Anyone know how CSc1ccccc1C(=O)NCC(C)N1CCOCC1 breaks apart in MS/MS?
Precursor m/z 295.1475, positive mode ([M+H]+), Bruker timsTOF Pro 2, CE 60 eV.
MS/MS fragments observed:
30-100%: 123.0268 [C7H7S+] / 134.0066 [C7H4NS+] / 151.0217 [C8H7OS+]
5-30%: 77.0390 [C6H5+] / 79.0546 [C6H7+] / 91.0545 / 104.0502 [C7H6N+] / 108.0032 [C6H4S+] / 117.0582 [C8H7N+] / 121.0113 [C7H5S+] / 135.9993 [C7H4OS+] / 150.0381 [C8H8NS+] / 153.0179
0-5%: 90.0342 [C6H4N+] / 103.0416 [C7H5N+] / 128.1065 [C7H14NO+]
Ion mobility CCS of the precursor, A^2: 167.6
